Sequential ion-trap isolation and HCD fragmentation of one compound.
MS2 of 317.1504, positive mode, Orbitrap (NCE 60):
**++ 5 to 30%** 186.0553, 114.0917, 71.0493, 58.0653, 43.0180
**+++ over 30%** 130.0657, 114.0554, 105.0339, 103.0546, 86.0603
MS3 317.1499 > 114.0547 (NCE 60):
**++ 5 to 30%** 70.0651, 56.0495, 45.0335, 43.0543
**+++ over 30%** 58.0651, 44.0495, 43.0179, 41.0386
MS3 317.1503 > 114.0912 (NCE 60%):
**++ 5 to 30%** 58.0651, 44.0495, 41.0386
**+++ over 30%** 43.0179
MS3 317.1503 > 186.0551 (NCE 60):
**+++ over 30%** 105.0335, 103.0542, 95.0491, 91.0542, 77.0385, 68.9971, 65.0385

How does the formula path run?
C17H21N2O4+ -(C12H13NO2)-> C5H8NO2+
C17H21N2O4+ -(C11H9NO3)-> C6H12NO+
C17H21N2O4+ -(C6H13NO2)-> C11H8NO2+
Which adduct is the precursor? [M+H]+. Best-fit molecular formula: C17H20N2O4. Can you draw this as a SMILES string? O=C(Cc1cc(-c2ccccc2)on1)N1CCOCC1CCO.
